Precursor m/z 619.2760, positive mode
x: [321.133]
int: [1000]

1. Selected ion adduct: [2M+Na]+
2. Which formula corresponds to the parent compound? C16H18N4O2
3. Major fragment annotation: 321.133 C16H18N4NaO2+
4. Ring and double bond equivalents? 10
5. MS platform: Bruker timsTOF Pro 2
6. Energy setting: 40 eV
7. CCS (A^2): 245.9
